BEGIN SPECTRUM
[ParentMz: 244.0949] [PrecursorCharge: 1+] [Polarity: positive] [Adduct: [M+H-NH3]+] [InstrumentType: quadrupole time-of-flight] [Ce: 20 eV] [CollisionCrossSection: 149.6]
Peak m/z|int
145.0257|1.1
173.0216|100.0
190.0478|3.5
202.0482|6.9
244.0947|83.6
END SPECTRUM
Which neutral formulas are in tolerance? C14H19ClF2 (-0.6 ppm), C12H15F3N2O (+2.0 ppm), C10H20F3O2P (-4.3 ppm); 17 CHNOPSFCl formulas within 10 ppm. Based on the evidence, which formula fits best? C12H15F3N2O. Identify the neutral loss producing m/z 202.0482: C3H6. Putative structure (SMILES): CC(CN)CNC(=O)c1ccc(C(F)(F)F)cc1.
